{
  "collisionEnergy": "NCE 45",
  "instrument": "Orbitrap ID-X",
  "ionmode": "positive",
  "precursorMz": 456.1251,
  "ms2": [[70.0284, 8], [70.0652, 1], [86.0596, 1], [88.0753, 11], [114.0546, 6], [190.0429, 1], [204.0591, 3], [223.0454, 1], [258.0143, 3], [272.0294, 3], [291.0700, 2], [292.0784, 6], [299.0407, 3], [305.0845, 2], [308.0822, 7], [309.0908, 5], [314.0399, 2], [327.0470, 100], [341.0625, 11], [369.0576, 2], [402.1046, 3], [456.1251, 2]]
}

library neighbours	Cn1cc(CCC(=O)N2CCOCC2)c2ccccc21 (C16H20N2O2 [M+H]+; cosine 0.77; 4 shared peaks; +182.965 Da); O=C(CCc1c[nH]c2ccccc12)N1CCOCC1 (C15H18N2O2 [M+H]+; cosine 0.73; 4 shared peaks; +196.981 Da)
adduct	[M+H]+
neutral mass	455.1183
candidate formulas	C22H22ClN5O2S (-1.0 ppm), C18H23FN5O4PS (-3.1 ppm), C12H31ClN5O5PS2 (-3.2 ppm), C17H24F3N3O4S2 (+3.9 ppm), C20H21N7O2S2 (-4.4 ppm); 140 CHNOPSFCl formulas within 5 ppm
formula	C22H22ClN5O2S
precursor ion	C22H23ClN5O2S+
fragments	341.0625 C17H14ClN4S+; 114.0546 C5H8NO2+; 88.0753 C4H10NO+; 70.0284 C3H4NO+
rdbe	14
class	Organoheterocyclic compounds > Thienodiazepines
name	Apafant
smiles	Cc1nnc2n1-c1sc(CCC(=O)N3CCOCC3)cc1C(c1ccccc1Cl)=NC2
